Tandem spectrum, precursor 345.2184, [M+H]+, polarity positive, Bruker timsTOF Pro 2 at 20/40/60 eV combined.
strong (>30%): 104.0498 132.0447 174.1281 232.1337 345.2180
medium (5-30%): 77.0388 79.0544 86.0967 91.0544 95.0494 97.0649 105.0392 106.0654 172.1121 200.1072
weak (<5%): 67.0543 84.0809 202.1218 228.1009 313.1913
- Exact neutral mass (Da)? 344.2100
- Can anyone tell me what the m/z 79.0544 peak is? C6H7+
- Single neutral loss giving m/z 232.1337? C6H11NO
- Predicted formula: C20H28N2O3
- Note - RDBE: 8
- Write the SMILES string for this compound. COC(=O)C1CCCC1NC(C(=O)N1CCCCC1)c1ccccc1
